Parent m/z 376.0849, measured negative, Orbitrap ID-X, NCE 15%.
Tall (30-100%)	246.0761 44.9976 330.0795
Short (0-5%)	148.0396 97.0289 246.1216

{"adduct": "[M+HCOO]-", "neutral_mass": "331.0878", "formula": "C17H17NO4S", "fragments": "330.0795 C17H16NO4S-; 246.0761 C13H12NO4-", "rdbe": "10", "smiles": "Cc1cc(C(=O)NCC(O)(c2ccoc2)c2cccs2)c(C)o1"}
